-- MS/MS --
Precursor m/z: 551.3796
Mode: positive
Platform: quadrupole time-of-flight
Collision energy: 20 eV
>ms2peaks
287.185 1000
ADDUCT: [2M+Na]+
FORMULA: C14H24N4O
